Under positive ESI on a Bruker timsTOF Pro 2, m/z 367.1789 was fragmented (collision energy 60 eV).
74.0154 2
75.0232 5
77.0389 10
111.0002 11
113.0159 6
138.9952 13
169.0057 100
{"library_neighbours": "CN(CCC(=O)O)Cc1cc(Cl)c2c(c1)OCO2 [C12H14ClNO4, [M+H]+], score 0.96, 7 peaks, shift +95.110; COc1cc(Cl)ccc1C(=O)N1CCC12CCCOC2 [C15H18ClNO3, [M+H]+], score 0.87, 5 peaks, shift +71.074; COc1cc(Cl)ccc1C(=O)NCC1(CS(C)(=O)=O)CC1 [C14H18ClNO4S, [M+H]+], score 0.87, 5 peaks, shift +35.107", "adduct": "[M+H]+", "formula": "C19H27ClN2O3", "name": "1-[(7-chloro-1,3-dioxaindan-5-yl)methyl]-N-(3-methylbutan-2-yl)piperidine-4-carboxamide", "smiles": "CC(C)C(C)NC(=O)C1CCN(Cc2cc(Cl)c3c(c2)OCO3)CC1"}
